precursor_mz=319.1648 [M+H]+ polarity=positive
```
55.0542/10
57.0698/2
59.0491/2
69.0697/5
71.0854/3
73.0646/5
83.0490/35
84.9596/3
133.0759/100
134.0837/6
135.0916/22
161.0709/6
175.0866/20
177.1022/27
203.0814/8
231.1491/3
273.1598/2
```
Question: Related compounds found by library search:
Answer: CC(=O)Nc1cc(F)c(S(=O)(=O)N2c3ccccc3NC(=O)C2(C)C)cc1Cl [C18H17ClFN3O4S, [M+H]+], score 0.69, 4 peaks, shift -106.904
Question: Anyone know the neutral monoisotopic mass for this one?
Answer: 318.1580
Question: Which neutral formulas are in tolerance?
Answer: C14H26ClF3O2 (+0.6 ppm), C17H22N2O4 (-1.4 ppm), C12H25F3N2O2S (-4.3 ppm); 19 CHNOPSFCl formulas within 5 ppm
Question: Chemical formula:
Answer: C17H22N2O4
Question: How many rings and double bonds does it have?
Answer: 8
Question: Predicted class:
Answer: Indoles and derivatives
Question: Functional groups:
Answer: carboxylic acid; amide; benzene ring
Question: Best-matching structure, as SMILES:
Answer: CC(=O)N1CCc2cc(NC(=O)CC(C)(C)CC(=O)O)ccc21
Question: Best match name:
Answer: 5-[(1-acetyl-2,3-dihydro-1H-indol-5-yl)amino]-3,3-dimethyl-5-oxopentanoic acid
Question: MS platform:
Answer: Orbitrap ID-X
Question: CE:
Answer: 60% (normalized)
